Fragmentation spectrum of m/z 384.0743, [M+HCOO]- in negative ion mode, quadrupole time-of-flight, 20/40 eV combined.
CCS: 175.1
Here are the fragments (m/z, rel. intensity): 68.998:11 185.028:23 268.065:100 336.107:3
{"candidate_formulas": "C19H9N5O2 (+1.4 ppm), C13H16F3NO4S (+2.6 ppm), C9H15F2N7OS2 (+4.0 ppm), C8H14F5N5O2S (-8.1 ppm); 89 CHNOPSFCl formulas within 10 ppm", "formula": "C13H16F3NO4S", "name": "1-(2-methoxy-5-methylbenzenesulfonyl)-3-(trifluoromethyl)pyrrolidin-3-ol", "smiles": "COc1ccc(C)cc1S(=O)(=O)N1CCC(O)(C(F)(F)F)C1"}
